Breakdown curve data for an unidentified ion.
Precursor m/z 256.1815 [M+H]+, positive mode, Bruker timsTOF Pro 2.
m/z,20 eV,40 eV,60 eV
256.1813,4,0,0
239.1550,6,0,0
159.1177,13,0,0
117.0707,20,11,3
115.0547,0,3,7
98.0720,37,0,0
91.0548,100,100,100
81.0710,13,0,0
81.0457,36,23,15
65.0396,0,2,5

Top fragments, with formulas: 159.1177 C12H15+; 117.0707 C9H9+; 98.0720 C4H8N3+; 91.0548 C7H7+; 81.0710 C6H9+; 81.0457 C4H5N2+
Identify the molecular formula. C16H21N3
State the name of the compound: (2-cyclobutyl-1-phenylethyl)[(1H-imidazol-2-yl)methyl]amine
Structure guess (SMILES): c1ccc(C(CC2CCC2)NCc2ncc[nH]2)cc1
